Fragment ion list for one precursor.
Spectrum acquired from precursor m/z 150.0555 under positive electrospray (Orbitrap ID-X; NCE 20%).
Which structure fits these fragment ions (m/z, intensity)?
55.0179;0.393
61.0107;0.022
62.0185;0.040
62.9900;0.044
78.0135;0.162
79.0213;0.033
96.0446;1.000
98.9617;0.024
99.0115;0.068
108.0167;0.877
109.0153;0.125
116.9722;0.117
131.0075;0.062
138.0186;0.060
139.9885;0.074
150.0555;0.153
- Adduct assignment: [M+H-H2O]+
- Which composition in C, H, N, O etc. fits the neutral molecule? C8H9NO3
- Write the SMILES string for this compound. C(CC(=O)O)n1ccccc1=O
